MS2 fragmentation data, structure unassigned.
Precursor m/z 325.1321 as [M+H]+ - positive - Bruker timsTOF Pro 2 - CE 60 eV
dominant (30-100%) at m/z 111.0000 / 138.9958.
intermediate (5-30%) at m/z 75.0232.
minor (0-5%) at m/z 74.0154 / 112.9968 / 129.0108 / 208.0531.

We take [M+H]+, so the intact neutral weighs 325.1321 - 1.0073 = 324.1248 Da.
49 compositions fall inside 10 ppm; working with C16H21ClN2O3 (+2.3 ppm; RDBE 7).
Product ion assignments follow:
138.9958 C7H4ClO+, loss of C9H18N2O2
111.0000 C6H4Cl+, loss of C10H18N2O3
75.0232 C6H3+, loss of C10H19ClN2O3
74.0154 C6H2+, loss of C10H20ClN2O3
Formula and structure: C16H21ClN2O3; CCC(C(=O)O)N1CCCN(C(=O)c2cccc(Cl)c2)CC1
